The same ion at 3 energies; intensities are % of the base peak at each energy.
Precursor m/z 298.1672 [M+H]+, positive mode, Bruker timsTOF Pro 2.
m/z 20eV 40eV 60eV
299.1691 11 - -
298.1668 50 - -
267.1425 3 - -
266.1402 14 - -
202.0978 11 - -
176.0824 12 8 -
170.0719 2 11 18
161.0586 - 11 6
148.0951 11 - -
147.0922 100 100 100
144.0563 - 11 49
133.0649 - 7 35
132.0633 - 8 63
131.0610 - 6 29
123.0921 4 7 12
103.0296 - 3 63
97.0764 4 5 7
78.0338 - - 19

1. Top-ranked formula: C16H19N5O
2. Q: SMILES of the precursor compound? COC1CC(c2nc(C)c(C)[nH]2)N(c2ncccc2C#N)C1
